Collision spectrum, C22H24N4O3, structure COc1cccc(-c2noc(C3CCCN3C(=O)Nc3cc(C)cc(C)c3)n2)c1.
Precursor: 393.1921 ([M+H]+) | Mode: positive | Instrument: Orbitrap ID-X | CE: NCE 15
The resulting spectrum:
tall (above 30% of base peak): 70.0649; 246.1238
medium (5-30%): 175.0503; 244.1080; 393.1918
short (below 5%): 217.1337
